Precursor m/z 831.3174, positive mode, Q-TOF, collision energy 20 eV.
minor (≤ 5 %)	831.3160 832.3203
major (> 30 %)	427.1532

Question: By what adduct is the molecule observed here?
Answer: [2M+Na]+
Question: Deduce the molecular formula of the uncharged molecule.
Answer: C18H24N6O3S
Question: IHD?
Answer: 10
